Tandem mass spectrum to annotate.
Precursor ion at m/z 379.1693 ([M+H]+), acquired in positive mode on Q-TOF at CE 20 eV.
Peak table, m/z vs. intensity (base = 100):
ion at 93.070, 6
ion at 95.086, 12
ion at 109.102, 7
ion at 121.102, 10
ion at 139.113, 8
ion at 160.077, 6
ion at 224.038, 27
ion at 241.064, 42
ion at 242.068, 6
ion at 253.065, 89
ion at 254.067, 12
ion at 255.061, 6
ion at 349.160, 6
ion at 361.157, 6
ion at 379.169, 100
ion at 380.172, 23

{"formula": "C19H26N2O4S", "smiles": "CC(=O)N1CCc2ccc(S(=O)(=O)N3CCC4(CCOCC4)C3C)cc21"}
